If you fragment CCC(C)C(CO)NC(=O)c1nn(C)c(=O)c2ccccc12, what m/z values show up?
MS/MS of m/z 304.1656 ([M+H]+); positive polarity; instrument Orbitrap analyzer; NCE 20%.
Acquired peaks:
mz	abundance (%)	label
55.0540	17	C4H7+
83.0852	63	C6H11+
100.1117	100	C6H14N+
186.0661	16	C10H8N3O+
187.0503	5	C10H7N2O2+
204.0766	18	C10H10N3O2+
205.0607	77
216.0768	6	C11H10N3O2+
286.1554	92	C16H20N3O2+
304.1655	24	C16H22N3O3+
